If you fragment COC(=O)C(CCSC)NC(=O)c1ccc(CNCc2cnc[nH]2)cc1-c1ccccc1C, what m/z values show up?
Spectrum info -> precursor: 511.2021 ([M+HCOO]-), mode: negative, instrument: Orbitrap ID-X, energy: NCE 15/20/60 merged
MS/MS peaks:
465.1946; 100 <C25H29N4O3S->
433.1686; 94 <C24H25N4O2S->
385.1572; 16
353.1305; 14
46.9956; 15 <CH3S->
